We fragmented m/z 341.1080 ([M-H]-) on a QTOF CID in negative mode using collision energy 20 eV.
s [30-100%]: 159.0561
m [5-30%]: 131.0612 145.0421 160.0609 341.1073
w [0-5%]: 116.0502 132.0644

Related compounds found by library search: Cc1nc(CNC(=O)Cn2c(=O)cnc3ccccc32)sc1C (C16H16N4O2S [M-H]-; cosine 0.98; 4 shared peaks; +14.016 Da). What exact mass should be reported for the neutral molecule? 342.1150. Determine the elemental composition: C17H18N4O2S. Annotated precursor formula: C17H17N4O2S-. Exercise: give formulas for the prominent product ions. 159.0561 C9H7N2O-, 145.0421 C8H5N2O-, 131.0612 C8H7N2-. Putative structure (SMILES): CC(C)c1csc(CNC(=O)Cn2c(=O)cnc3ccccc32)n1.
